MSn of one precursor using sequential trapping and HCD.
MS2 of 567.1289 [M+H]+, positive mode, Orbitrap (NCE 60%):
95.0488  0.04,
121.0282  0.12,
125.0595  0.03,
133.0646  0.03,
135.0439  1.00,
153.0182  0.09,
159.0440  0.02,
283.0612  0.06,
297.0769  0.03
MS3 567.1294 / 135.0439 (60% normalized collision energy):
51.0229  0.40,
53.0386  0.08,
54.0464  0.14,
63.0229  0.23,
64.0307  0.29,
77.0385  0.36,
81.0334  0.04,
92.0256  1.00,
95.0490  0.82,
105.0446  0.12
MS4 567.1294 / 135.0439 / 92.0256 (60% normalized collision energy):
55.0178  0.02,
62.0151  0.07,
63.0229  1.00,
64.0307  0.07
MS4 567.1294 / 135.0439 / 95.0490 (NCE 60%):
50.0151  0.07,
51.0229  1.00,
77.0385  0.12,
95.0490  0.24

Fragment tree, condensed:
C32H23O10+, minus C24H16O8 gives C8H7O2+, minus C2H3O gives C6H4O+
C32H23O10+, minus C24H16O8 gives C8H7O2+, minus C2O gives C6H7O+
- Anyone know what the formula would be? C32H22O10
- Which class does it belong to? Biflavonoids and polyflavonoids
- NP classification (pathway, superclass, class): Shikimates and Phenylpropanoids / Flavonoids
- Annotation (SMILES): c1(O)cc(O)cc2oc(-c3ccc(OC)c(-c4c(O)cc(O)c5c(=O)cc(-c6ccc(OC)cc6)oc45)c3)cc(=O)c12
- Any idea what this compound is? Isoginkgetin
- Which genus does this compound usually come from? Ginkgo
